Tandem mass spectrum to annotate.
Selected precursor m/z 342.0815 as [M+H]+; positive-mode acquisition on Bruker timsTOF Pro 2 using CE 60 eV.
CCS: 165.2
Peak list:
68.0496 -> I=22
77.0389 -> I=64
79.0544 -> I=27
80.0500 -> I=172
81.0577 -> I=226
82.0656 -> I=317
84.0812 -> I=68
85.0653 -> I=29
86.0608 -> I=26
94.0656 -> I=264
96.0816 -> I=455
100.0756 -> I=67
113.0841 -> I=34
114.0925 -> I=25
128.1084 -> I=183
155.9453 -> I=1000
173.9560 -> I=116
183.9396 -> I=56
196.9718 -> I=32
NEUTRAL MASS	341.0739
PRECURSOR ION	C14H21BrN3O2+
FRAGMENTS	155.9453 C5H3BrN+, 128.1084 C7H14NO+, 96.0816 C6H10N+, 94.0656 C6H8N+, 84.0812 C5H10N+, 82.0656 C5H8N+, 81.0577 C5H7N+, 80.0500 C5H6N+
FORMULA	C14H20BrN3O2
RDBE	6
GROUPS	amide; methoxy; tertiary amine; pyridine; pyrrolidine; aryl bromide
SMILES	COC1CC(CN(C)C(=O)c2ncccc2Br)N(C)C1
